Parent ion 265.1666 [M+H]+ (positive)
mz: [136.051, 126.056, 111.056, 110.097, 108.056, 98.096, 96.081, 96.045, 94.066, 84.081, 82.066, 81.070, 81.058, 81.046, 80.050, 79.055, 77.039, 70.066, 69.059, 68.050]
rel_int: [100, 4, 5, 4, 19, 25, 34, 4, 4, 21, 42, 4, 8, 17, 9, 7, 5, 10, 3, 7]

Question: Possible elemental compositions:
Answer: C13H20N4O2 (+2.6 ppm), C8H21ClN8 (+5.9 ppm), C12H24O6 (+7.7 ppm); 7 CHNOPSFCl formulas within 10 ppm
Question: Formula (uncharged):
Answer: C13H20N4O2
Question: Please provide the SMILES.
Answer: COC1(C)CCCN(C(=O)Nc2ccnnc2C)C1
Question: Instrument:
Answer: Bruker timsTOF Pro 2
Question: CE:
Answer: 60 eV
Question: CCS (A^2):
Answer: 160.8
